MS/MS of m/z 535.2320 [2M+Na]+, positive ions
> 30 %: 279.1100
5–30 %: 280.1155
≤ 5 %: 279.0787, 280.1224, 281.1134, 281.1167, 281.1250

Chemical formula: C15H16N2O2. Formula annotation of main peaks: 279.1100 C15H16N2NaO2+. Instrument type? Bruker timsTOF Pro 2. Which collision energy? 20/40/60 eV combined. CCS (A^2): 230.7.
